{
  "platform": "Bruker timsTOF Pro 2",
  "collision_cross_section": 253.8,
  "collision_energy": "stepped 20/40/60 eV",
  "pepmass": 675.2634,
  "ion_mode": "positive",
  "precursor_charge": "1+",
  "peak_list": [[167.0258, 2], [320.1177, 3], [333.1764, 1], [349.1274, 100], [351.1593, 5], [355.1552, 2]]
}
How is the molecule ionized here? [2M+Na]+. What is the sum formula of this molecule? C17H18N4O3. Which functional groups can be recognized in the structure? amide, pyridine, piperidine, furan. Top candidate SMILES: Cc1ccc2oc(C(=O)N3CCCC(c4noc(C)n4)C3)cc2n1. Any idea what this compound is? 3-(5-methyl-1,2,4-oxadiazol-3-yl)-1-{5-methylfuro[3,2-b]pyridine-2-carbonyl}piperidine.
